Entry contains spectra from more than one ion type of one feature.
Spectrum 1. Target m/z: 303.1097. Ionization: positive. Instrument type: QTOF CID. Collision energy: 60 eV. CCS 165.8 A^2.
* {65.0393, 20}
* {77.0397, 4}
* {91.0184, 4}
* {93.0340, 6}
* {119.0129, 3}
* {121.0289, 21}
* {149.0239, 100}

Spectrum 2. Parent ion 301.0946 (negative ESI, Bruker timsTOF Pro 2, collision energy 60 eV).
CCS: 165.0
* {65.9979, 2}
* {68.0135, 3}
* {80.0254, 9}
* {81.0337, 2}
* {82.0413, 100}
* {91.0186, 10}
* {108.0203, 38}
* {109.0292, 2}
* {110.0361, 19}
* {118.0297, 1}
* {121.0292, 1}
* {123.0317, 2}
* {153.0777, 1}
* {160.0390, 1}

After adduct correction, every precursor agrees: 302.1024 from 303.1097 as [M+H]+; 302.1019 from 301.0946 as [M-H]-.
Molecular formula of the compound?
C14H14N4O4
Which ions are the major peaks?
from the [M+H]+ precursor, 149.0239 C8H5O3+; 121.0289 C7H5O2+; 93.0340 C6H5O+; 77.0397 C6H5+; 65.0393 C5H5+
Elucidated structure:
O=C(c1cccc2c1OCO2)N1CCOCC1c1nc[nH]n1
